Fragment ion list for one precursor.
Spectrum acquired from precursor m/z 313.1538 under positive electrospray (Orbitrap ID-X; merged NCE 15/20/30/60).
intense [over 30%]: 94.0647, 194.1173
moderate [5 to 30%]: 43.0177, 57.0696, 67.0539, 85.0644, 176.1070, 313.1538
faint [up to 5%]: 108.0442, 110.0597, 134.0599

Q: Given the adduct [M+H]+, what is the neutral mass? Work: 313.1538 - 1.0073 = 312.1465 Da.
The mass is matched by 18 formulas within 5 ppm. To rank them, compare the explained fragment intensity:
C13H21ClN6O 0.0 ppm, 100%
C12H21N6O2P +0.5 ppm, 100%
C18H20N2O3 -2.8 ppm, 100%
Tied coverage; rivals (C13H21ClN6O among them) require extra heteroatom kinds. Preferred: C18H20N2O3, -2.8 ppm, RDBE 10.
Fragments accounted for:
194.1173 C11H16NO2+, loss of C7H5NO
94.0647 C6H8N+, loss of C12H13NO3
85.0644 C5H9O+, loss of C13H12N2O2
67.0539 C5H7+, loss of C13H14N2O3
43.0177 C2H3O+, loss of C16H18N2O2
Possible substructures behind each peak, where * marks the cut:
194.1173 *Nc1ccccc1OCC1CCCO1
94.0647 *Nc1ccccc1
85.0644 *CC1CCCO1
Name: N-phenyl-N'-[2-(tetrahydro-2-furanylmethoxy)phenyl]urea; Formula: C18H20N2O3; SMILES: O=C(Nc1ccccc1)Nc1ccccc1OCC1CCCO1
